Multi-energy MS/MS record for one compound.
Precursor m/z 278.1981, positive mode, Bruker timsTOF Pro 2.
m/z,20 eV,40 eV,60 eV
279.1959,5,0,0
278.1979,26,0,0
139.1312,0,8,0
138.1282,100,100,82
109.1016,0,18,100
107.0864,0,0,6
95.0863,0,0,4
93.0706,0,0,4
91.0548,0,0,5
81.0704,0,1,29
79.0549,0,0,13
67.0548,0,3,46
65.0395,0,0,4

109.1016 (C8H13+) becomes the base peak at high energy, while 138.1282 (C9H16N+) holds that role at low energy.
1. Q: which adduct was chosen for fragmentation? [M+H]+
2. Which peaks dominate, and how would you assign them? 138.1282 C9H16N+, 109.1016 C8H13+, 81.0704 C6H9+, 79.0549 C6H7+, 67.0548 C5H7+
3. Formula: C14H23N5O
4. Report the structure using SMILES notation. Cn1cc(CNC(=O)C2NCCC3CCCCC32)nn1
